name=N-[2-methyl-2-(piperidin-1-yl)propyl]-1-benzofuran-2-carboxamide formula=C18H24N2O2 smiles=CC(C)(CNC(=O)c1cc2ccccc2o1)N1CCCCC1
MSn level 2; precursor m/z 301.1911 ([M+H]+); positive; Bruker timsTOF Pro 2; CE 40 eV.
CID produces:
145.029	100	C9H5O2+
86.097	8	C5H12N+
216.102	6	C13H14NO2+
89.039	3	C7H5+
